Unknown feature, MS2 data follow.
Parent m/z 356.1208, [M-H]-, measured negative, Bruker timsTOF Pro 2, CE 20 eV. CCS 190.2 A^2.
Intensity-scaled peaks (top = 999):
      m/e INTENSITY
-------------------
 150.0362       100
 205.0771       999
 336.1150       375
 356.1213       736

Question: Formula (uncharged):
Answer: C22H16FN3O
Question: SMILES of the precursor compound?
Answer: O=C(NCc1ccccc1F)c1cc(-c2ccncc2)nc2ccccc12
Question: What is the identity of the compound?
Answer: N-[(2-fluorophenyl)methyl]-2-(pyridin-4-yl)quinoline-4-carboxamide
